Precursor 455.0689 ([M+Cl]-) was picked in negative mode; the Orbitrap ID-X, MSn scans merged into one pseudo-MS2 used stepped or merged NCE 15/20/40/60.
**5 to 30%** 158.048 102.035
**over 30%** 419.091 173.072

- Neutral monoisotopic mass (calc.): 420.0989
- Give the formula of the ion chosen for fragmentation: C22H17Cl2N4O3-
- Exercise: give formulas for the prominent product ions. 419.091 C22H16ClN4O3-; 173.072 C10H9N2O-
- Which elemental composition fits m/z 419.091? C22H16ClN4O3-
- Parent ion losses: ClH (hydrogen chloride) to 419.091
- Neutral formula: C22H17ClN4O3
- rdbe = 16
- Functional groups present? amide; benzene ring; pyridine; aryl chloride
- SMILES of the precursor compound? Cn1nc(CC(=O)Nc2ccc(Oc3ccncc3)c(Cl)c2)c2ccccc2c1=O
- Which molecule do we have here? N-[3-chloro-4-(pyridin-4-yloxy)phenyl]-2-(3-methyl-4-oxo-3,4-dihydrophthalazin-1-yl)acetamide
